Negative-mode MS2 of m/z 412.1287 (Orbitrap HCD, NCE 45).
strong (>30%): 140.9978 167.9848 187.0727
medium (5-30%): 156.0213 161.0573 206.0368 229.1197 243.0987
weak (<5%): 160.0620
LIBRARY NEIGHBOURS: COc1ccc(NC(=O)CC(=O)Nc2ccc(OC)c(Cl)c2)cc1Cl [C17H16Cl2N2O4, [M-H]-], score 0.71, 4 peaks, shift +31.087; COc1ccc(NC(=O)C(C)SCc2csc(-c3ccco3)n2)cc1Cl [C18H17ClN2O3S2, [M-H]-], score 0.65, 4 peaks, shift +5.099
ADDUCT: [M-H]-
NEUTRAL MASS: 413.1367
FORMULA: C19H20ClN7O2
GROUPS: amide, methoxy, benzene ring, piperidine, pyrimidine, aryl chloride
SMILES: COc1ccc(Cl)cc1NC(=O)C1CCCN(c2cc(-n3cncn3)ncn2)C1
